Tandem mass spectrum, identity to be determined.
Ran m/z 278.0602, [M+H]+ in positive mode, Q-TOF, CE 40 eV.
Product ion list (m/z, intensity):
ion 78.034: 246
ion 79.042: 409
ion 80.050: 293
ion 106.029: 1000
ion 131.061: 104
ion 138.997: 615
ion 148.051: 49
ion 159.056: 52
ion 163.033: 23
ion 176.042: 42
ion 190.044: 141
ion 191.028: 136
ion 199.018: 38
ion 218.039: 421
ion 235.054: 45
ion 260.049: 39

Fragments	260.049 C12H10N3O2S+; 218.039 C10H8N3OS+; 190.044 C9H8N3S+; 138.997 C5H3N2OS+; 106.029 C6H4NO+; 80.050 C5H6N+; 79.042 C5H5N+; 78.034 C5H4N+
Neutral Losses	H2O (water) to 260.049
Formula	C12H11N3O3S
Rdbe	9
Groups	ester, amide, methoxy, pyridine, thiazole
Name	methyl 2-[2-(pyridine-4-amido)-1,3-thiazol-4-yl]acetate
Smiles	COC(=O)Cc1csc(NC(=O)c2ccncc2)n1
